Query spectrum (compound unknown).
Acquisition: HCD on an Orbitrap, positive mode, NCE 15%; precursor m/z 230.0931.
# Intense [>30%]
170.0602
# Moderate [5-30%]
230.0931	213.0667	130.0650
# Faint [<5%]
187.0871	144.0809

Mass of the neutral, [M+H]+ basis: 230.0931 - 1.0073 = 229.0858 Da
Searched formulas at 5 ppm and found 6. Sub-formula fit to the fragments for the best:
C7H14F3N3S -1.0 ppm, 6%
C6H17Cl2N5 -1.2 ppm, 6%
C9H12FN3O3 -1.9 ppm, 6%
C12H11N3O2 +3.0 ppm, 100%
Only C12H11N3O2 explains m/z 170.0602, assigning it to C11H8NO+; C6H17Cl2N5 does not.
The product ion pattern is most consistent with C12H11N3O2 (mass error +3.0 ppm, RDBE 9).
Can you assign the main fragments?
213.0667 C12H9N2O2+, loss of ammonia (H3N)
170.0602 C11H8NO+, loss of CH4N2O
130.0650 C9H8N+, loss of C3H4N2O2; indolylmethyl (quinolinium)
Where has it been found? Streptomyces griseus
Compound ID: (5R)-2-imino-5-(1H-indol-3-ylmethyl)-5H-1,3-oxazol-4-ol; molecular formula C12H11N3O2; SMILES NC1=NC(=O)C(Cc2c[nH]c3ccccc23)O1
